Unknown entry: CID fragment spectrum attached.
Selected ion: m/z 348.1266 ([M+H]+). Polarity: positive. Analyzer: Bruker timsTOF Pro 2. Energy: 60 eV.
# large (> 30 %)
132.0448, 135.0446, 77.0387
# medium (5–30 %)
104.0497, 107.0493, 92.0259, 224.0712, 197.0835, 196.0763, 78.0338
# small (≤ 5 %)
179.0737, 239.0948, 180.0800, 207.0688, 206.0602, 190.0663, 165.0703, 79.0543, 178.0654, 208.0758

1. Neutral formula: C18H21NO4S
2. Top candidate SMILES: COc1ccc(C(=O)Nc2cccc(CS(=O)(=O)C(C)C)c2)cc1
